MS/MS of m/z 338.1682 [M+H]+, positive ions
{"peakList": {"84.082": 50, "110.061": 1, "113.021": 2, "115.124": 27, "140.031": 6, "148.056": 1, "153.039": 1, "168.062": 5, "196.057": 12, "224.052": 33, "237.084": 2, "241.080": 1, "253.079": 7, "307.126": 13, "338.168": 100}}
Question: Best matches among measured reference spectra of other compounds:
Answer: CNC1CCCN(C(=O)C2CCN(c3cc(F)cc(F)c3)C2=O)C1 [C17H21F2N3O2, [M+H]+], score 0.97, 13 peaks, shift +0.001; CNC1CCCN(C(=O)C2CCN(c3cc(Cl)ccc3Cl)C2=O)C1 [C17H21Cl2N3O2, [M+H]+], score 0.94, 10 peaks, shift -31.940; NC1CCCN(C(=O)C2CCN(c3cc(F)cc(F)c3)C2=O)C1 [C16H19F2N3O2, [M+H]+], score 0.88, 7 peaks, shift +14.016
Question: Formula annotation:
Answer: C17H21F2N3O2
Question: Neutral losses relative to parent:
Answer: CH5N (methylamine) to 307.126
Question: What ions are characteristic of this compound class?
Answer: 84.082 = tetrahydropyridinium (piperidine type)
Question: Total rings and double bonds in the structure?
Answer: 8
Question: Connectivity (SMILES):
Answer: CNC1CCCN(C(=O)C2CCN(c3ccc(F)c(F)c3)C2=O)C1
Question: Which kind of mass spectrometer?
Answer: Bruker timsTOF Pro 2
Question: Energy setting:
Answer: stepped 20/40/60 eV
Question: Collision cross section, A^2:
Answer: 178.4
